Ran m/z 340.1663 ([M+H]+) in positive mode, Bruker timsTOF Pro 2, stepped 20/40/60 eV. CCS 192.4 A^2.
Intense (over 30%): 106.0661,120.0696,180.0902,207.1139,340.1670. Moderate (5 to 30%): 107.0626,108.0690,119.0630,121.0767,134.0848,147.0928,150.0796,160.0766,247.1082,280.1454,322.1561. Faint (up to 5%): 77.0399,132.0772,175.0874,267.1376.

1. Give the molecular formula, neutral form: C19H21N3O3
2. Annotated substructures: amide; lactam; methoxy; aniline nitrogen; benzene ring
3. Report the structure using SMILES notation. COCC(=O)Nc1ccc(NC2CCN(c3ccccc3)C2=O)cc1
